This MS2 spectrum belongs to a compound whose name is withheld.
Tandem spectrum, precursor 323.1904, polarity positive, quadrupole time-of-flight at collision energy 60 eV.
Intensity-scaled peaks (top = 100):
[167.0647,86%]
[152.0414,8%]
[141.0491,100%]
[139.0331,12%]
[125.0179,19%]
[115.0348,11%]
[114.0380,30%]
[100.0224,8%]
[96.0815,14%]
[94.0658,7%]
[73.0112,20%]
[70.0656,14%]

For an [M+H]+ ion, the uncharged species has mass 323.1904 - 1.0073 = 322.1831 Da.
Formula: C16H26N4OS, +1.2 ppm, RDBE 6 (one of 22 candidates at 10 ppm).
Sub-formulas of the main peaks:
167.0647 C8H11N2S+, loss of C8H16N2O
141.0491 C6H9N2S+, loss of C10H18N2O
139.0331 C6H7N2S+, loss of C10H20N2O
125.0179 C5H5N2S+, loss of C11H22N2O
115.0348 C4H7N2S+, loss of C12H20N2O
96.0815 C6H10N+, loss of C10H17N3OS
70.0656 C4H8N+, loss of C12H19N3OS
The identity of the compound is Cc1csc(N2CCN(C(C)C(=O)N3CCCCC3)CC2)n1, formula C16H26N4OS.
